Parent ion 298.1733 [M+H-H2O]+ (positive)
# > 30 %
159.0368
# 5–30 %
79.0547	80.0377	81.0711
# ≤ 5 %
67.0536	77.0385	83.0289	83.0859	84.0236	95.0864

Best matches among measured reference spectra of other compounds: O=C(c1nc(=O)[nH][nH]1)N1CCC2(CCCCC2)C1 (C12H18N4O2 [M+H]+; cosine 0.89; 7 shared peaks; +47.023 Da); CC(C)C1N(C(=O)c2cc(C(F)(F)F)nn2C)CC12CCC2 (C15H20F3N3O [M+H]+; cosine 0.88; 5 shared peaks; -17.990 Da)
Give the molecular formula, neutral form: C15H23F2N3O2
Precursor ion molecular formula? C15H22F2N3O+
What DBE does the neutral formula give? 5
Best-matching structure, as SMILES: c1c(C(=O)NCC2(O)CCC(C)(C)CC2)nn(C)c1C(F)F
MS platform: Bruker timsTOF Pro 2
CE: 60 eV
Collision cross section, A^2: 176.9
